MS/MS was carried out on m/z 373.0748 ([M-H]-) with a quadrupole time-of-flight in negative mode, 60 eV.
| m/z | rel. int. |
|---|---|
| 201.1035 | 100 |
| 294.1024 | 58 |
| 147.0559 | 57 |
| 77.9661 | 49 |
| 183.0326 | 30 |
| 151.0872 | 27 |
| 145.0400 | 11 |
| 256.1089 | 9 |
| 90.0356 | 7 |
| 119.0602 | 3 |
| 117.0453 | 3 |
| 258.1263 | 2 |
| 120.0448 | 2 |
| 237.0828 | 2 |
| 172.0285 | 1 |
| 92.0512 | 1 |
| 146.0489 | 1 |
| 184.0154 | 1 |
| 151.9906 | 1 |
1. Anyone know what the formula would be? C14H19ClN4O4S
2. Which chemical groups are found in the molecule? amide; sulfonamide; benzene ring; piperidine; aryl chloride
3. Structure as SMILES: CNC(=O)c1cc(NC(=O)C2CCN(S(N)(=O)=O)CC2)ccc1Cl
